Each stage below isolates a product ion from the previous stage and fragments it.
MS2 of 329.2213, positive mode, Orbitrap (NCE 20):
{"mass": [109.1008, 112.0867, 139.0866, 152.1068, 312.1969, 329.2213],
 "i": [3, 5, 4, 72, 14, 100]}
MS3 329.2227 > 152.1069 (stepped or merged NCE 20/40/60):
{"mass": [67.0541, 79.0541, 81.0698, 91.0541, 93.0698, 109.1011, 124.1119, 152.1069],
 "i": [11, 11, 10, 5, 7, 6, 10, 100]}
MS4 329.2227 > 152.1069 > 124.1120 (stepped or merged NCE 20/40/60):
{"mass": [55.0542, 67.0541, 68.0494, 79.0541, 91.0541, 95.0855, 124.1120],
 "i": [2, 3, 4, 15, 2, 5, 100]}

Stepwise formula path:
C20H29N2O2+ -(C11H15NO)-> C9H14NO+ -(CO)-> C8H14N+
{"adduct": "[M+H]+", "formula": "C20H28N2O2", "smiles": "O=C(CC1CC2CCC(C1)N2)Nc1ccc(OC2CCCC2)cc1"}
